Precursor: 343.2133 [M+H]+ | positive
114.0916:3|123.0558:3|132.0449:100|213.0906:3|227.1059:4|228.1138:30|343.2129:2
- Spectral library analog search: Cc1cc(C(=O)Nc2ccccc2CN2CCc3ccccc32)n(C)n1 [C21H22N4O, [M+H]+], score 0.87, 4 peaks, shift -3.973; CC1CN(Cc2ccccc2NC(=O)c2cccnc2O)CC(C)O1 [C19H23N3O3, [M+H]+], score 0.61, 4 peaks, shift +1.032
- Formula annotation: C19H26N4O2
- Assign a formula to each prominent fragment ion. 228.1138 C13H14N3O+, 132.0449 C8H6NO+, 114.0916 C6H12NO+
- Groups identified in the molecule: amide; alcohol; tertiary amine; benzene ring; piperidine; pyrazole
- Putative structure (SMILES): Cn1nc(C)cc1C(=O)Nc1cccc(CN2CCC(CO)CC2)c1
- Instrument: Bruker timsTOF Pro 2
- Energy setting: 40 eV
- Collision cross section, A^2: 186.3
